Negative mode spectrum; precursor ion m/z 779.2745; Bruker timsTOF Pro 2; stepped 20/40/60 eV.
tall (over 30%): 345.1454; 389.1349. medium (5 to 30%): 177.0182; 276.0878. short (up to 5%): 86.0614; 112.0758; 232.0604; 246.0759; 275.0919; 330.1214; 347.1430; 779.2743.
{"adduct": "[2M-H]-", "formula": "C20H23FN2O3S", "fragments": "177.0182 C10H6FS-", "smiles": "CC(C)(C(=O)O)C(=O)N1CCN(Cc2ccc(-c3cccc(F)c3)s2)CC1", "name": "3-(4-{[5-(3-fluorophenyl)thiophen-2-yl]methyl}piperazin-1-yl)-2,2-dimethyl-3-oxopropanoic acid"}
